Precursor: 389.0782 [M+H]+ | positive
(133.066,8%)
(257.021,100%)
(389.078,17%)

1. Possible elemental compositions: C16H15F3N2O4S (+1.2 ppm), C11H16ClF3N6O2S (+3.4 ppm), C10H13F4N6O4P (+9.6 ppm); 211 CHNOPSFCl formulas within 10 ppm
2. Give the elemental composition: C16H15F3N2O4S
3. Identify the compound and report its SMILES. O=S(=O)(NC1CCOc2ccccc21)c1ccc(OCC(F)(F)F)nc1
4. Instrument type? Bruker timsTOF Pro 2
5. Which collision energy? 20 eV
6. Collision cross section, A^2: 177.0
